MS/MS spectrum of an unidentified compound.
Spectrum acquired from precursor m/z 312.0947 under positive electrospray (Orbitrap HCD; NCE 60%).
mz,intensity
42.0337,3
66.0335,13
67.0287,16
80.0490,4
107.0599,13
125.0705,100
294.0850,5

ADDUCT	[M+H]+
PRECURSOR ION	C14H13F3N3O2+
NEUTRAL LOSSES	H2O (water) to 294.0850
FORMULA	C14H12F3N3O2
SMILES	Cc1cc(C)nc(C(=O)Nc2ccc(OC(F)(F)F)cc2)n1
